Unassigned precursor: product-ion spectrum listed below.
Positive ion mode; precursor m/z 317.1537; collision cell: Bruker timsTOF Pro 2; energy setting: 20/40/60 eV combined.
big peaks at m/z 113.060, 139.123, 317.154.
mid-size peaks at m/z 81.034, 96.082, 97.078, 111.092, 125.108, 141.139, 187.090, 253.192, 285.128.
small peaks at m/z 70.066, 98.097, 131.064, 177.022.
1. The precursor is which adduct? [M+H]+
2. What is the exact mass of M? 316.1457
3. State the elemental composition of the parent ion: C14H25N2O4S+
4. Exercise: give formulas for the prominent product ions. 141.139 C8H17N2+, 139.123 C8H15N2+, 113.060 C6H9O2+, 111.092 C6H11N2+, 81.034 C5H5O+
5. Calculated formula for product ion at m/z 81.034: C5H5O+
6. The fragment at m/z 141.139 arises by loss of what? C6H8O4S
7. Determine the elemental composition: C14H24N2O4S
8. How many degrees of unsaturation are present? 4
9. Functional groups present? ester, methoxy, tertiary amine, sulfonamide, piperazine
10. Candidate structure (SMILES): COC(=O)C1(CS(=O)(=O)N2CCN(C3CC3)CC2C)CC1
